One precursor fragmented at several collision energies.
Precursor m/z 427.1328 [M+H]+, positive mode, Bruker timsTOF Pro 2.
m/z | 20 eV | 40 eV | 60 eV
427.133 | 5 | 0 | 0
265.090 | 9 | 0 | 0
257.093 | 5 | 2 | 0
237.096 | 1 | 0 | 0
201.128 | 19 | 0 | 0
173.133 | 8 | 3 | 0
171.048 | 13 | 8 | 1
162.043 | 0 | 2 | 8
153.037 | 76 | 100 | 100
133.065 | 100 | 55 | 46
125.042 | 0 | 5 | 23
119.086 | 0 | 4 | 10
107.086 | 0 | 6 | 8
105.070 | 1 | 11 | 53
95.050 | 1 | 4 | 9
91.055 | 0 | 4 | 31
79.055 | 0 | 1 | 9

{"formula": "C22H22N2O5S", "smiles": "Cc1ccc(S(=O)(=O)C2(c3nc(-c4ccc5c(c4)OCO5)no3)CCCC2)cc1C"}
